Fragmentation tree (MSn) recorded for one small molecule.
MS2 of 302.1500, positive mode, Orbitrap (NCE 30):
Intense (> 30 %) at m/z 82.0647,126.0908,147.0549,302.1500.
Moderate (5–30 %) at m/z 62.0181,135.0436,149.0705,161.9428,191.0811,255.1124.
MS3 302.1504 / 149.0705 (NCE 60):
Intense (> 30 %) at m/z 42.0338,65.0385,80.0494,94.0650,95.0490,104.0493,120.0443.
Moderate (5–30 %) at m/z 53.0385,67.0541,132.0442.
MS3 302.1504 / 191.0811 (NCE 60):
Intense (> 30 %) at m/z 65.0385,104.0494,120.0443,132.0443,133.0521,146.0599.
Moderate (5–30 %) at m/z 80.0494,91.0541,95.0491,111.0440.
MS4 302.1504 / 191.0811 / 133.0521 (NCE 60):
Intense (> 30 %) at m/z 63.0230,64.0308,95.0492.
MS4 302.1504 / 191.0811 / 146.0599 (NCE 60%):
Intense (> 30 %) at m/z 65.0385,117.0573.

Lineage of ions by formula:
C16H20N3O3+, minus C8H11NO2 gives C8H9N2O+
C16H20N3O3+, minus C6H9NO gives C10H11N2O2+, minus C2H4NO gives C8H7NO+
C16H20N3O3+, minus C6H9NO gives C10H11N2O2+, minus CH3NO gives C9H8NO+
Precursor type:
[M+H]+
Molecular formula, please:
C16H19N3O3
Structure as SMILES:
c1ccc2c(c1)OCC(c1noc(CC3CCNCC3)n1)O2
